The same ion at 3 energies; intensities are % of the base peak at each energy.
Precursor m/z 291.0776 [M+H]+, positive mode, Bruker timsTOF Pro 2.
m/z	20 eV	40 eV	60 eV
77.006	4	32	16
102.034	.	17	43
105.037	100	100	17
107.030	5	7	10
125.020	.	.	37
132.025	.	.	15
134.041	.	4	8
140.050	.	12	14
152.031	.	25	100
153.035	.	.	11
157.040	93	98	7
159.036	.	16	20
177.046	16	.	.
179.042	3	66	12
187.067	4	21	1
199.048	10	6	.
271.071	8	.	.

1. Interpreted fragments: 199.048 C9H6F3N2+; 179.042 C9H5F2N2+; 125.020 C7H3F2+; 105.037 C4H9OS+; 102.034 C7H4N+; 77.006 C2H5OS+
2. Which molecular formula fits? C12H13F3N2OS
3. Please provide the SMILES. CS(=O)CCCNc1ccc(C(F)(F)F)c(C#N)c1
4. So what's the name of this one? 5-[(3-methanesulfinylpropyl)amino]-2-(trifluoromethyl)benzonitrile
